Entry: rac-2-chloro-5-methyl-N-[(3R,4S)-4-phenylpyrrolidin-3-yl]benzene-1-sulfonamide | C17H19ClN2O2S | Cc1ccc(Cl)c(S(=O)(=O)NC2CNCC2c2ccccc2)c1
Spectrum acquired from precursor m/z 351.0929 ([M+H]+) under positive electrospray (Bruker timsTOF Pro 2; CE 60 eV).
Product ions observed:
+++ (>30%) at m/z 128.063,129.070,127.055.
++ (5-30%) at m/z 91.055,115.055,117.071,130.068,103.055,77.040,125.016,117.058,144.082.
